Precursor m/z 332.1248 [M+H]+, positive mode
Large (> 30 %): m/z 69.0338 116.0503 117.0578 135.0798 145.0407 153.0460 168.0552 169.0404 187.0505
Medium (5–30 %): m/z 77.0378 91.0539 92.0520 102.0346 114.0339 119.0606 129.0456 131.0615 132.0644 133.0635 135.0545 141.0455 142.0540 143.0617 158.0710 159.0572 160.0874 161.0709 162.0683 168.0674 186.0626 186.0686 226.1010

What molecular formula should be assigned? C16H17N3O5
Key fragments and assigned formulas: 169.0404 C10H5N2O+; 168.0552 C10H6N3+; 145.0407 C8H5N2O+
Name: 2-{[3-(5-cyclopropyl-1,2,4-oxadiazol-3-yl)phenyl]carbamoyl}-2-methoxy-2-methylacetic acid
What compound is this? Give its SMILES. CC(OC)(C(=O)O)C(=O)Nc1cccc(-c2noc(C3CC3)n2)c1
Which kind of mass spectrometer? Bruker timsTOF Pro 2
Which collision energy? 60 eV
CCS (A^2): 184.8
